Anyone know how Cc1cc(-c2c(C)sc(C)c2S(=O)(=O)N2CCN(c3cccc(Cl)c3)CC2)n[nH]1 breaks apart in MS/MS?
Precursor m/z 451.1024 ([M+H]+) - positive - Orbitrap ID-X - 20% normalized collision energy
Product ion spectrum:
large (> 30 %): m/z 255.0254
medium (5–30 %): m/z 195.0684, 196.0762, 197.0840, 451.1024
small (≤ 5 %): m/z 259.0302
